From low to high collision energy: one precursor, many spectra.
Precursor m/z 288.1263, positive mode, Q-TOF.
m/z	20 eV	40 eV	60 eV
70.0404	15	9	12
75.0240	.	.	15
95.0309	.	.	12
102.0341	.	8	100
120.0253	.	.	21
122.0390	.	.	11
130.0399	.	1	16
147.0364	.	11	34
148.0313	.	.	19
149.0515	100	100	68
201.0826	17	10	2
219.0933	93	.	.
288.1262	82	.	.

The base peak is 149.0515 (C8H6FN2+) when the collision energy is low and 102.0341 (C7H4N+) when it is high.
ADDUCT	[M+H]+
FRAGMENTS	219.0933 C12H12FN2O+; 201.0826 C12H10FN2+; 149.0515 C8H6FN2+; 147.0364 C8H4FN2+; 130.0399 C7H4N3+; 122.0390 C7H5FN+; 120.0253 C7H3FN+; 102.0341 C7H4N+
FORMULA	C14H14FN5O
SMILES	OC1(Cn2ccnn2)CCN(c2ccc(C#N)cc2F)C1
